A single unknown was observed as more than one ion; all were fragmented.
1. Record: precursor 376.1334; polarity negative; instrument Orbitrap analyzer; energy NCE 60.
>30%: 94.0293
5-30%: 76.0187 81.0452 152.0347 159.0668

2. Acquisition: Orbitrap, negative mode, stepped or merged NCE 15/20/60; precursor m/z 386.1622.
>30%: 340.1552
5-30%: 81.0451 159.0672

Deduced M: 341.1640 from 376.1334 as [M+Cl]-; 341.1640 from 386.1622 as [M+HCOO]-.
1. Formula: C21H19N5
2. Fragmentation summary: from the [M+Cl]- precursor, 81.0452 C4H5N2-
3. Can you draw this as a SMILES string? Cc1nccn1-c1cc(NC(c2ccccc2)c2ccccc2)ncn1
